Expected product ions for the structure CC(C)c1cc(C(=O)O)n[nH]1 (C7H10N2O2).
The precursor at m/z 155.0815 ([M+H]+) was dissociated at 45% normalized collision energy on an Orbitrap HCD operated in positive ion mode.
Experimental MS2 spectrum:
155.0814:100.0
109.0758:53.8
69.0444:27.5
140.0579:26.3
95.0601:16.8
137.0709:13.5
94.0523:9.6
69.0331:9.2
83.0600:7.9
55.0539:6.0
42.0336:5.9
56.0492:5.7
82.0648:5.5
53.0383:5.3
41.0384:5.3
67.0413:5.0
79.0540:4.8
68.0492:4.7
